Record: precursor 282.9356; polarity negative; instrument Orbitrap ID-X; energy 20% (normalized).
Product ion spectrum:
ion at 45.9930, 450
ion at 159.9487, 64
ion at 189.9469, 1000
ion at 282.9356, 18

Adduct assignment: [M-H]-. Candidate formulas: C5Cl2F2N6O2 (+0.3 ppm), C7H6Cl2N2O4S (+1.2 ppm), C10H5Cl2F3S (-4.3 ppm); 18 CHNOPSFCl formulas within 5 ppm. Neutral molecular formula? C7H6Cl2N2O4S. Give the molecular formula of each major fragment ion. 189.9469 C6H2Cl2NO2-; 45.9930 NO2-. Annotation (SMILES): CNS(=O)(=O)c1c(Cl)cc(Cl)cc1[N+](=O)[O-].
